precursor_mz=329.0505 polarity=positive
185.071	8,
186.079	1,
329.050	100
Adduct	[M+H]+
Neutral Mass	328.0437
Formula	C17H13ClN2OS
Fragments	185.071 C11H9N2O+
Smiles	O=C(CSc1ccc(Cl)cc1)Nc1cccc2ncccc12
Instrument	Orbitrap ID-X
Collision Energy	NCE 20%
